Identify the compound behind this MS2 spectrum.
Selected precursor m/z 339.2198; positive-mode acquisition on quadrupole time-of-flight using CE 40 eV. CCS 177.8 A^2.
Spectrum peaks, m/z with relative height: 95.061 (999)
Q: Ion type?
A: [M+H]+
Q: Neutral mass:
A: 338.2118
Q: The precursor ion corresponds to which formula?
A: C17H28FN4O2+
Q: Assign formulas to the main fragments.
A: 95.061 C5H7N2+
Q: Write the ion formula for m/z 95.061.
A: C5H7N2+
Q: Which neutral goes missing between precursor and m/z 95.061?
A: C12H21FN2O2
Q: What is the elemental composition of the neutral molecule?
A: C17H27FN4O2
Q: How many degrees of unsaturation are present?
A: 6
Q: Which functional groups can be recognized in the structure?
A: amide; alcohol; tertiary amine; pyrrolidine; pyrazole
Q: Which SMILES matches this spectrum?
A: CN(CC1CC(F)CN1Cc1cnn(C)c1)C(=O)C1(O)CCCC1
